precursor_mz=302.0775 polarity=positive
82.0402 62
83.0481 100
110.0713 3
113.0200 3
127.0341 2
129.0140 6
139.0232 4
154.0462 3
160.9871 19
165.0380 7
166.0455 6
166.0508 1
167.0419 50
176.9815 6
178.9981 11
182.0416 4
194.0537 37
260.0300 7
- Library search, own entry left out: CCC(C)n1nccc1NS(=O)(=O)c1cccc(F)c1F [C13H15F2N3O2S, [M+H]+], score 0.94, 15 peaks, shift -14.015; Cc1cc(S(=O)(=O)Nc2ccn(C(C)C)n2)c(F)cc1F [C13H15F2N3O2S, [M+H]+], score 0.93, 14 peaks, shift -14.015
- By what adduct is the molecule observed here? [M+H]+
- Formula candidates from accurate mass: C10H7F4N7 (+1.1 ppm), C12H13F2N3O2S (+1.9 ppm), C14H14ClF2NO2 (+7.0 ppm); 45 CHNOPSFCl formulas within 10 ppm
- Predicted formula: C12H13F2N3O2S
- Assigned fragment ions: 260.0300 C9H8F2N3O2S+, 178.9981 C6H5F2O2S+, 176.9815 C6H3F2O2S+, 160.9871 C6H3F2OS+, 82.0402 C3H4N3+
- Can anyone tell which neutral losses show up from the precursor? C3H6 (propene) to 260.0300
- Degree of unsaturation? 7
- What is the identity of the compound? 2,4-difluoro-N-[1-(propan-2-yl)-1H-pyrazol-5-yl]benzene-1-sulfonamide
- Structural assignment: c1cc(S(=O)(=O)Nc2ccnn2C(C)C)c(F)cc1F
- Instrument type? Bruker timsTOF Pro 2
- Collision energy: 40 eV
- CCS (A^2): 161.2
